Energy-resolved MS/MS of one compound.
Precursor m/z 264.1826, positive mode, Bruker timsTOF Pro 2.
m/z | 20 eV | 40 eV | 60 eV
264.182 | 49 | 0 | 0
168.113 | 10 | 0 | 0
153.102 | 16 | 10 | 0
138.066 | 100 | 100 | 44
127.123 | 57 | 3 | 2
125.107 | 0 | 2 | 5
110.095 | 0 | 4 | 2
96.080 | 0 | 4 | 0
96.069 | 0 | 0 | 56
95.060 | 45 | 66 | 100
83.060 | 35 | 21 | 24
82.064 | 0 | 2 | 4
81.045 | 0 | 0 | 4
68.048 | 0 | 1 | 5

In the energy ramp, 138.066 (C6H8N3O+) starts as the base peak and 95.060 (C5H7N2+) ends as it.
1. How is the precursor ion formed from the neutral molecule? [M+H]+
2. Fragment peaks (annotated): 153.102 C8H13N2O+; 138.066 C6H8N3O+; 127.123 C7H15N2+; 96.069 C5H8N2+; 95.060 C5H7N2+; 83.060 C4H7N2+
3. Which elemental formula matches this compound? C13H21N5O
4. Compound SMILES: CN1CC2CCN(C(=O)NCc3cncn3C)C2C1
